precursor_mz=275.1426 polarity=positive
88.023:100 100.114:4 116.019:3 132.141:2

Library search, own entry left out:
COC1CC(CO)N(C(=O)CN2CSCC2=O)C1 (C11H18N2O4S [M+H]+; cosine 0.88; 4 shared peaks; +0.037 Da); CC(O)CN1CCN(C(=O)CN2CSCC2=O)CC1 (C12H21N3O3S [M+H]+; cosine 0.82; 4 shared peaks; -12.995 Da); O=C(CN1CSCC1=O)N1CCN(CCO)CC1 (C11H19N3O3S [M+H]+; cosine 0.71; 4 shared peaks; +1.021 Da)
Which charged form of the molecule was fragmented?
[M+H]+
Which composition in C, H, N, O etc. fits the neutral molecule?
C12H22N2O3S
Fragment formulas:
116.019 C4H6NOS+; 100.114 C6H14N+; 88.023 C3H6NS+
Title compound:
N-(2-methoxyethyl)-N-(2-methylpropyl)-2-(4-oxo-1,3-thiazolidin-3-yl)acetamide
Structure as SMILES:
COCCN(CC(C)C)C(=O)CN1CSCC1=O
Which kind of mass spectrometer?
Bruker timsTOF Pro 2
Energy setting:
60 eV
Collision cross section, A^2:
161.2
